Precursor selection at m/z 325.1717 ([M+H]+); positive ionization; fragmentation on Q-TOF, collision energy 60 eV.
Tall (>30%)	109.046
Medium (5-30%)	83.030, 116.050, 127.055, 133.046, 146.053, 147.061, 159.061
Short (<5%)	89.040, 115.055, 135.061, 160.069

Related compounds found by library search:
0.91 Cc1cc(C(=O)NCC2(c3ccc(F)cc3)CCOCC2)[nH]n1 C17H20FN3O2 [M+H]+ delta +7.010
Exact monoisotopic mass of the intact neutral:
324.1638
Give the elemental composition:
C20H21FN2O
Which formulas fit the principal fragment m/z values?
147.061 C10H8F+; 146.053 C10H7F+; 109.046 C7H6F+
List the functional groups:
secondary amine, nitrile, benzene ring, aryl fluoride
Inferred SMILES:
O1CCC(CNCc2ccc(C#N)cc2)(c2ccc(F)cc2)CC1
